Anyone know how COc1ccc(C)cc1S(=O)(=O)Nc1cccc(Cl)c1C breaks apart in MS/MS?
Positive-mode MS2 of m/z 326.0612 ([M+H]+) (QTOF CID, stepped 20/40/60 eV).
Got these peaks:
strong (>30%): 77.0386 [C6H5+] 91.0544 [C7H7+] 106.0653 [C7H8N+] 140.0264 [C7H7ClN+] 141.0340 156.0216 185.0272 [C8H9O3S+] 203.9886 [C7H7ClNO2S+]
medium (5-30%): 93.0572 93.0700 [C7H9+] 104.0497 [C7H6N+] 105.0574 [C7H7N+] 113.0154 [C6H6Cl+] 121.0649 [C8H9O+] 128.0265 [C6H7ClN+] 137.0600
Collision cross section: 170.6
